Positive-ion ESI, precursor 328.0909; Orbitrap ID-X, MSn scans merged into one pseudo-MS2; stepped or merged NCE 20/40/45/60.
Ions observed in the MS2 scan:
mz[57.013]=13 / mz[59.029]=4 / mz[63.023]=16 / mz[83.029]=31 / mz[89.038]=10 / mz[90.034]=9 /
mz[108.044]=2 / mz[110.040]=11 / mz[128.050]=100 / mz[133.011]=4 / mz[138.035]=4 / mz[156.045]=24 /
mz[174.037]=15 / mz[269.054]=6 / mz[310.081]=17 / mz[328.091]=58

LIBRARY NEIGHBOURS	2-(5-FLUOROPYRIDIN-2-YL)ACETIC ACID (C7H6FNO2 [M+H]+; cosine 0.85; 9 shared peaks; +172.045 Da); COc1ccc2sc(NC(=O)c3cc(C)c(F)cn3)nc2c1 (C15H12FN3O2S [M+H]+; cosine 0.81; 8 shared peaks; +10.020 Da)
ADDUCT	[M+H]+
FORMULA	C17H14FN3OS
FRAGMENTS	310.081 C17H13FN3S+, 174.037 C10H8NS+, 110.040 C6H5FN+
NEUTRAL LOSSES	H2O (water) to 310.081
GROUPS	amide; benzene ring; pyridine; thiazole; aryl fluoride
SMILES	Cc1nc(-c2cccc(NC(=O)c3cc(C)c(F)cn3)c2)cs1
